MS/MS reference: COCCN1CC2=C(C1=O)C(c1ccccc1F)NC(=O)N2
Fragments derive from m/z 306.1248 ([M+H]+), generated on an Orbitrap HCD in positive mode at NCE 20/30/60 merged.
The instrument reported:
56.0494 (2), 115.0540 (3), 133.0444 (6), 137.0342 (3), 142.0648 (20), 146.0597 (2), 149.0394 (2), 160.0554 (3), 160.0752 (5), 170.0597 (25), 178.0610 (9), 183.0550 (28), 203.0614 (4), 210.0874 (7), 211.0863 (69), 229.0766 (2), 231.0927 (74), 263.1186 (3), 274.0986 (100), 306.1250 (76)
